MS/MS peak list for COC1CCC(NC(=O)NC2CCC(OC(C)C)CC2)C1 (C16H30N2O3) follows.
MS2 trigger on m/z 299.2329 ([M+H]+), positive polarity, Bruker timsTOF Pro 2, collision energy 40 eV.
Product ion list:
high, 30-100%: m/z 81.071, 98.097
mid, 5-30%: m/z 79.056, 84.082, 116.108, 127.087, 142.087, 158.155
